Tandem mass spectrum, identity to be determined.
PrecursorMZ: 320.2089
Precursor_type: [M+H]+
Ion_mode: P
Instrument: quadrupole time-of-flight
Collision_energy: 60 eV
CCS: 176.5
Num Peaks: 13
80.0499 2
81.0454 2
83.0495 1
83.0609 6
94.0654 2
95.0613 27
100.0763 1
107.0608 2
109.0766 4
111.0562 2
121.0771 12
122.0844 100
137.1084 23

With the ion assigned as [M+H]+, the free molecule has mass 320.2089 - 1.0073 = 319.2016.
Elemental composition C16H25N5O2 (+2.5 ppm, RDBE 7), picked from 11 formulas within 10 ppm.
Assigned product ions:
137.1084 C8H13N2+, loss of C8H13N3O2
122.0844 C7H10N2+, loss of C9H16N3O2
121.0771 C7H9N2+, loss of C9H17N3O2
109.0766 C6H9N2+, loss of C10H17N3O2
95.0613 C5H7N2+, loss of C11H19N3O2
83.0609 C4H7N2+, loss of C12H19N3O2
Fragment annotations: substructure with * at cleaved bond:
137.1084 *Cc1c[nH]nc1C(C)(C)C
122.0844 *c1c[nH]nc1C(C)(C)C
121.0771 *c1c[nH]nc1C(C)(C)C
83.0609 *Cc1c[nH]nc1*
Note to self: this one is Cc1noc(C2CCC(CNCc3c[nH]nc3C(C)(C)C)O2)n1, C16H25N5O2.
